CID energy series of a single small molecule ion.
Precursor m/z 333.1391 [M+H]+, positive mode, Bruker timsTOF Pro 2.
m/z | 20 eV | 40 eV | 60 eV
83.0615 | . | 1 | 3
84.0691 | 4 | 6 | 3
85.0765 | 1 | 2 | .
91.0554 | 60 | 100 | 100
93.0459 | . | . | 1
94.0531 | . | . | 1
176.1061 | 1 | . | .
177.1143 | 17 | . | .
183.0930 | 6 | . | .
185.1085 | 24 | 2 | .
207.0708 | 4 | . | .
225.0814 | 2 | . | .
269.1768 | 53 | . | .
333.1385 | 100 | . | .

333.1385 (C16H21N4O2S+) is most intense at low collision energy but is overtaken by 91.0554 (C7H7+) at high collision energy.
{"fragments": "177.1143 C9H13N4+; 91.0554 C7H7+", "formula": "C16H20N4O2S", "smiles": "O=S(=O)(Cc1ccccc1)N1CCN(Cc2cnccn2)CC1", "name": "2-[(4-phenylmethanesulfonylpiperazin-1-yl)methyl]pyrazine"}
